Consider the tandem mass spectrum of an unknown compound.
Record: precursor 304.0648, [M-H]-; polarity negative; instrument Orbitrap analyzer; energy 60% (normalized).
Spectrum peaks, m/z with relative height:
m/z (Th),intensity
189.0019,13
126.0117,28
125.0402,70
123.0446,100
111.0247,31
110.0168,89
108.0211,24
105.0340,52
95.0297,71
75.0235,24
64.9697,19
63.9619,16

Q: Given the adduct [M-H]-, what is the neutral mass? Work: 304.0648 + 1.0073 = 305.0721 Da.
With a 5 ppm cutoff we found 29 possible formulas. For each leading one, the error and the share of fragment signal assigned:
C13H9F2N5O2 -1.2 ppm, 93%
C12H16FNO5S -4.1 ppm, 100%
C8H12FN7O3S +4.7 ppm, 100%
The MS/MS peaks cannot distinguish C12H16FNO5S from C8H12FN7O3S. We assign C12H16FNO5S (-4.1 ppm error, RDBE 5).
Annotated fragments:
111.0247 C6H4FO-, loss of C6H11NO4S
110.0168 C6H3FO-, loss of C6H12NO4S
105.0340 C7H5O-, loss of C5H10FNO4S
95.0297 C6H4F-, loss of C6H11NO5S
75.0235 C6H3-, loss of C6H12FNO5S
64.9697 HO2S-, loss of C12H14FNO3
63.9619 O2S-, loss of C12H15FNO3
Here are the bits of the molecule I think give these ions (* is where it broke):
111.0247 *Oc1ccc(*)cc1F
110.0168 *Oc1ccc(*)cc1F
105.0340 *c1ccc(OC)c(*)c1
95.0297 *c1ccc(*)c(F)c1
Solution: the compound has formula C12H16FNO5S and SMILES O=S(=O)(c1ccc(OC)c(F)c1)N(CCC)CC(=O)O.
Heads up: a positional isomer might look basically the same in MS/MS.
